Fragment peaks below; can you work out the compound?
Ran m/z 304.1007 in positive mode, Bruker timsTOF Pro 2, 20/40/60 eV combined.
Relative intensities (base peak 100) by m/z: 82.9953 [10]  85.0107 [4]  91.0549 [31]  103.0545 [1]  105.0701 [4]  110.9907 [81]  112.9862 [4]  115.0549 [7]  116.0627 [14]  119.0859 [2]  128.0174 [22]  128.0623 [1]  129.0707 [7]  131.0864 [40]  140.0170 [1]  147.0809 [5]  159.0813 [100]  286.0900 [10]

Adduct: [M+H]+
Formula: C16H17NO3S
Rdbe: 9
Groups: carboxylic acid; amide; benzene ring; thiophene
Smiles: c1ccc(C)c(CC(CNC(=O)c2ccsc2)C(=O)O)c1
